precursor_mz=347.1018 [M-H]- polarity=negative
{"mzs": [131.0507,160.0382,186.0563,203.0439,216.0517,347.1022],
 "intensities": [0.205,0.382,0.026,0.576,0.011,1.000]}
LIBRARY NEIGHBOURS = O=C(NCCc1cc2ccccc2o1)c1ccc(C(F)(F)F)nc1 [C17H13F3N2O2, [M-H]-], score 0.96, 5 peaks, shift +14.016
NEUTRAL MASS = 348.1086
FORMULA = C18H15F3N2O2
FRAGMENTS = 203.0439 C8H6F3N2O-; 160.0382 C7H5F3N-; 131.0507 C9H7O-
SMILES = c1ccc2oc(CCNC(=O)c3ccc(C(F)(F)F)nc3C)cc2c1
INSTRUMENT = Bruker timsTOF Pro 2
COLLISION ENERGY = 20 eV
CCS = 183.7
